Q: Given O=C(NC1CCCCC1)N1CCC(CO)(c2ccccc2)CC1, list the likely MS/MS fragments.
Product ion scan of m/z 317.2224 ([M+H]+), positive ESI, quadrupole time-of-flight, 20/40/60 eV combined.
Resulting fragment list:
abundant (30-100%): [174.1283 [C12H16N+], 192.1390 [C12H18NO+], 317.2229 [C19H29N2O2+]]
less abundant (5-30%): [82.0660 [C5H8N+], 91.0551 [C7H7+], 105.0709 [C8H9+], 115.0548 [C9H7+], 117.0677, 129.0706 [C10H9+], 130.0717, 132.0816 [C9H10N+], 145.1020 [C11H13+]]
low abundance (0-5%): [103.0549 [C8H7+], 128.0630 [C10H8+], 131.0824, 157.1018 [C12H13+], 218.1182 [C13H16NO2+]]
